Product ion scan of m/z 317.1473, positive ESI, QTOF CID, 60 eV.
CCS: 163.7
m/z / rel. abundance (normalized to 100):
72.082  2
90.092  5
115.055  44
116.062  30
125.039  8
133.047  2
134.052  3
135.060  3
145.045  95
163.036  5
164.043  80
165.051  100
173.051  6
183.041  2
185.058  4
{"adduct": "[M+H]+", "formula": "C15H19F3N2O2", "smiles": "CCC(CO)NC(=O)NC1(C(F)(F)F)CCc2ccccc21"}
